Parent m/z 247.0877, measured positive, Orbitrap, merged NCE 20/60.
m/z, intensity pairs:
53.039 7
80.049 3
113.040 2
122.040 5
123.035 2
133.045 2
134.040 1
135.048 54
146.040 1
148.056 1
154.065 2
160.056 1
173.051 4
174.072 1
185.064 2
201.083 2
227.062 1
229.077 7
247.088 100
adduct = [M+H]+
formula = C13H11FN2O2
neutral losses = H2O (water) to 229.077
smiles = O=C(O)c1nn(-c2ccccc2F)c2c1CCC2
